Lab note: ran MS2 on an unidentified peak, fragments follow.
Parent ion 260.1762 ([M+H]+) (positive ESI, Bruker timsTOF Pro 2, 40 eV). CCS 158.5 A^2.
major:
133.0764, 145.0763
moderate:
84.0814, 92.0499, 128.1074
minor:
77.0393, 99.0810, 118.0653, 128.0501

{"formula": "C15H21N3O", "smiles": "CC(NCc1nc2ccccc2n1C)C1CCCO1"}
